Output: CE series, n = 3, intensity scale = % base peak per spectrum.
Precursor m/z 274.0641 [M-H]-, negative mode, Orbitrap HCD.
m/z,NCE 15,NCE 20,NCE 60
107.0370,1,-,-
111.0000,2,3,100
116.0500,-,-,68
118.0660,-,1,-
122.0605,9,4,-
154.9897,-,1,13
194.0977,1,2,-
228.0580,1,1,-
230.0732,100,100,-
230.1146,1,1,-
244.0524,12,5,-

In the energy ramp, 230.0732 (C14H13ClN-) starts as the base peak and 111.0000 (C6H4Cl-) ends as it.
{"fragments": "244.0524 C14H11ClNO-, 230.0732 C14H13ClN-, 116.0500 C8H6N-, 111.0000 C6H4Cl-", "formula": "C15H14ClNO2", "smiles": "Cc1ccccc1NC(C(=O)O)c1ccc(Cl)cc1"}
